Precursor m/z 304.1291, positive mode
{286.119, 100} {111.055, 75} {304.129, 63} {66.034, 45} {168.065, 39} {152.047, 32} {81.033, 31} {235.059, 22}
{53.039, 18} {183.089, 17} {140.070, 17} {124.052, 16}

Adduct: [M+H]+
Candidate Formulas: C15H17N3O4 (-0.3 ppm), C10H18ClN7O2 (+2.6 ppm), C10H17F4N3O3 (+4.0 ppm), C16H13N7 (-4.7 ppm); 16 CHNOPSFCl formulas within 5 ppm
Formula: C15H17N3O4
Neutral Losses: H2O (water) to 286.119
Smiles: c1(OC)cc(NC(=O)c2cncc(C)n2)cc(OC)c1OC
Instrument: Orbitrap ID-X, MSn scans merged into one pseudo-MS2
Collision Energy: NCE 20/30/40/60 merged
